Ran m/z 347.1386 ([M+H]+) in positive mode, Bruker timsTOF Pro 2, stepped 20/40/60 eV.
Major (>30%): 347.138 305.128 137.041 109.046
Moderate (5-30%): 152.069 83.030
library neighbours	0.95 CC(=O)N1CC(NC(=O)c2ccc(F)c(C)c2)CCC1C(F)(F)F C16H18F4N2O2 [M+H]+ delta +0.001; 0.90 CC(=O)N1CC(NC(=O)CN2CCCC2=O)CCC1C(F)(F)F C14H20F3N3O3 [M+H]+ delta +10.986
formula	C16H18F4N2O2
fragments	305.128 C14H17F4N2O+; 152.069 C6H9F3N+
smiles	CC(=O)N1CC(NC(=O)c2ccc(C)c(F)c2)CCC1C(F)(F)F
